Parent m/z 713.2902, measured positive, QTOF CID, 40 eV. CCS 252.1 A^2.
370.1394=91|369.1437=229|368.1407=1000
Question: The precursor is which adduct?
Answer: [2M+Na]+
Question: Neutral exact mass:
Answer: 345.1511
Question: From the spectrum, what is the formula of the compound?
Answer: C18H23N3O2S
